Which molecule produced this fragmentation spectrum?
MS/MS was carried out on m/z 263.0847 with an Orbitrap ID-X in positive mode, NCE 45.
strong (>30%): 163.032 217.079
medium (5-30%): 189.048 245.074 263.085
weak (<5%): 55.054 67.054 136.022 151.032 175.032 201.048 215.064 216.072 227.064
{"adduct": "[M+H]+", "neutral_mass": "262.0776", "precursor_ion": "C13H15N2O2S+", "fragments": "217.079 C12H13N2S+; 189.048 C10H9N2S+; 163.032 C8H7N2S+", "neutral_losses": "CH2O2 (formic acid (or H2O + CO)) to 217.079; C3H6O2 (C3H6O2 (methyl acetate or propionic acid)) to 189.048", "formula": "C13H14N2O2S", "rdbe": "8", "groups": "carboxylic acid, aniline nitrogen, benzene ring, piperidine, thiazole", "smiles": "O=C(O)C1CCN(c2nc3ccccc3s2)CC1", "name": "1-(1,3-benzothiazol-2-yl)piperidine-4-carboxylic acid"}
